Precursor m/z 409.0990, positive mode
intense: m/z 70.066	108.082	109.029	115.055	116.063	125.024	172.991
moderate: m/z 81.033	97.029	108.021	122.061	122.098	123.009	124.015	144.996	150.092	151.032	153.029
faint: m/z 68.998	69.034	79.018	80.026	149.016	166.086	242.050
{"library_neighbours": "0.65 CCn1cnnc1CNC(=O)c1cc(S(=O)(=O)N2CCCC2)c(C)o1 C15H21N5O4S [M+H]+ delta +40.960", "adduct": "[M+H]+", "formula": "C19H21ClN2O4S", "precursor_ion": "C19H22ClN2O4S+", "diagnostic_ions": "70.066 = pyrrolinium (proline/pyrrolidine immonium)", "smiles": "Cc1oc(C(=O)NC2CC2c2cccc(Cl)c2)cc1S(=O)(=O)N1CCCC1", "instrument": "Bruker timsTOF Pro 2", "collision_energy": "60 eV", "ccs": "207.6"}
